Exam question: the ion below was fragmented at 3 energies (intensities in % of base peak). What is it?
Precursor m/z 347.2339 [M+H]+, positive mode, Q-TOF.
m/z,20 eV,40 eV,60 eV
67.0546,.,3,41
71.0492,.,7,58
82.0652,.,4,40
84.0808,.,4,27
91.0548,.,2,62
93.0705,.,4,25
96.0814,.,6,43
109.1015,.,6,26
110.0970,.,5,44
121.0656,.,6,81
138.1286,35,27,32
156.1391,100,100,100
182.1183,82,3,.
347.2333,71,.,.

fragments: 182.1183 C10H16NO2+; 156.1391 C9H18NO+; 138.1286 C9H16N+; 121.0656 C8H9O+; 110.0970 C7H12N+; 109.1015 C8H13+; 96.0814 C6H10N+; 93.0705 C7H9+
formula: C20H30N2O3
smiles: COc1cccc(CCCNC(=O)N2CCC(C3CCCO3)CC2)c1
